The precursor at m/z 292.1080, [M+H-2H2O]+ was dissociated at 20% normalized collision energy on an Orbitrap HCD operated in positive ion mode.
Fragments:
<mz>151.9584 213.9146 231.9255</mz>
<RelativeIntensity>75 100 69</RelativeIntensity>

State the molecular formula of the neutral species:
C17H17N3O4
